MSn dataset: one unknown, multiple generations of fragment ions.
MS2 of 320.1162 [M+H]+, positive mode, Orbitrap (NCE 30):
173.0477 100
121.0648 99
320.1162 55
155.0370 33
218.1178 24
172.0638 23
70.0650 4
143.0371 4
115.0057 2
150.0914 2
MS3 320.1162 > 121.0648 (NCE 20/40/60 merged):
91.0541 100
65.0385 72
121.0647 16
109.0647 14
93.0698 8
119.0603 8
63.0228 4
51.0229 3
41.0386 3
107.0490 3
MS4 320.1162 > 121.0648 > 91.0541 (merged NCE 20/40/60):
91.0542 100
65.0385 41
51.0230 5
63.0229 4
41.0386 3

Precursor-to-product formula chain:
C16H19ClN3O2+ -(C8H10ClN3O)-> C8H9O+ -(CH2O)-> C7H7+
- What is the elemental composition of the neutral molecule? C16H18ClN3O2
- Identify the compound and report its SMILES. COc1ccccc1CC(=O)N1CC(Cn2cc(Cl)cn2)C1
